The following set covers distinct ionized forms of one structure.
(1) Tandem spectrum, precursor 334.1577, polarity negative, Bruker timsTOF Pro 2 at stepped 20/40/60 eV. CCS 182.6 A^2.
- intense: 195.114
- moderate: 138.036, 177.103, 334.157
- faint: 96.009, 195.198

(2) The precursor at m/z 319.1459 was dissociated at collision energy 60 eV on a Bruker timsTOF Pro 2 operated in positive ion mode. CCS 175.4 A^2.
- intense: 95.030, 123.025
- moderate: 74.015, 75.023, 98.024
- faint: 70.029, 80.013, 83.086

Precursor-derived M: 335.1650 from 334.1577 as [M-H]-, 335.1652 from 319.1459 as [M+H-NH3]+.
formula: C17H22FN3O3
fragments: from the [M+H-NH3]+ precursor, 123.025 C7H4FO+, 98.024 C4H4NO2+, 95.030 C6H4F+, 75.023 C6H3+, 74.015 C6H2+
smiles: NC(=O)CC(NC(=O)c1ccccc1F)C(=O)NC1CCCCC1
